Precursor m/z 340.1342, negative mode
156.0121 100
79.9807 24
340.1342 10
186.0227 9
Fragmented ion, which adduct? [M-H]-. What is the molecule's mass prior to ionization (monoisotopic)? 341.1409. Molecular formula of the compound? C15H23N3O4S. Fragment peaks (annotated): 186.0227 C7H8NO3S-; 156.0121 C6H6NO2S-; 79.9807 H2NO2S-. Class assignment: Benzene and substituted derivatives / Benzenesulfonamides. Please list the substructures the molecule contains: amide, methoxy, tertiary amine, sulfonamide, benzene ring, pyrrolidine. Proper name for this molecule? Levosulpiride. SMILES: c1(OC)ccc(S(N)(=O)=O)cc1C(=O)NCC1CCCN1CC. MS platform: Orbitrap ID-X. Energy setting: 30% (normalized).
